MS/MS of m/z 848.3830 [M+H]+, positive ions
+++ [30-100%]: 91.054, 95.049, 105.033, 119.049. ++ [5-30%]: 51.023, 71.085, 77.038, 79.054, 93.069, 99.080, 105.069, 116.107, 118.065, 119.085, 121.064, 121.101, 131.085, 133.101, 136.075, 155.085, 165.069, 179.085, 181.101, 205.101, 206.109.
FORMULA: C46H57NO14
FRAGMENTS: 119.049 C8H7O+, 116.107 C6H14NO+, 105.033 C7H5O+, 95.049 C6H7O+, 93.069 C7H9+, 91.054 C7H7+, 77.038 C6H5+, 71.085 C5H11+
SMILES: CCCCCC(=O)NC(c1ccccc1)C(O)C(=O)OC1CC2(O)C(OC(=O)c3ccccc3)C3C4(OC(C)=O)COC4CC(O)C3(C)C(=O)C(OC(C)=O)C(=C1C)C2(C)C
NAME: Taxol C
INSTRUMENT: Orbitrap ID-X
COLLISION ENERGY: NCE 60
